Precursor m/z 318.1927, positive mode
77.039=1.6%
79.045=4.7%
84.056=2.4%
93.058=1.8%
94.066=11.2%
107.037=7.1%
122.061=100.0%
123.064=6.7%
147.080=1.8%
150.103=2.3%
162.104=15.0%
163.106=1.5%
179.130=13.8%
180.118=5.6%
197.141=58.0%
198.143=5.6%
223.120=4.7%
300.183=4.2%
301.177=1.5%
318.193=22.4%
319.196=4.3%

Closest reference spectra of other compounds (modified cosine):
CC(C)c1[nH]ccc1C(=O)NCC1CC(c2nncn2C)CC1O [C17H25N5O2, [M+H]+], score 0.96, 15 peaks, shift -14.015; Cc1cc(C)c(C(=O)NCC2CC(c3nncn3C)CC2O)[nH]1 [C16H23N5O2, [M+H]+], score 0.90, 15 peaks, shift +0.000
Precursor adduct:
[M+H]+
Q: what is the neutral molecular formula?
C16H23N5O2
What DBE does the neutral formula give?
8
SMILES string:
O=C(NCC1CC(c2nncn2C)CC1O)c1cc[nH]c1CC
Which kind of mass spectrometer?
Bruker timsTOF Pro 2
Energy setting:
20/40/60 eV combined
CCS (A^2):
176.1
